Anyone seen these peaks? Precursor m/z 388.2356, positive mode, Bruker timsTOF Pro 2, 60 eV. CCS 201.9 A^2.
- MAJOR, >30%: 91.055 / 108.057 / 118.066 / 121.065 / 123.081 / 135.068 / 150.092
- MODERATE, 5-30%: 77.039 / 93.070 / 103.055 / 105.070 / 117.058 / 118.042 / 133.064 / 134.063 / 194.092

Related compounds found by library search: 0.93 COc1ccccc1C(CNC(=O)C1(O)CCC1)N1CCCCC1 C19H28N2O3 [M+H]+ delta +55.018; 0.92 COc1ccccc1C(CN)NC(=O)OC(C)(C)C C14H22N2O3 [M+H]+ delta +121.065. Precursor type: [M+H]+. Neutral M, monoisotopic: 387.2270. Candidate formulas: C19H34ClN3O3 (-1.4 ppm), C20H29N5O3 (+3.3 ppm), C18H31F2N5S (+3.9 ppm), C15H27F2N9O (-6.0 ppm), C20H32ClF2N3 (+7.9 ppm); 43 CHNOPSFCl formulas within 10 ppm. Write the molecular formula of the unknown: C20H29N5O3. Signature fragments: 91.055 = benzyl/tropylium. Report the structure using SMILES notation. N(C(=O)NCC(c1cccc(OC)c1)N(C)C)c1cnn(CC2CCCO2)c1.
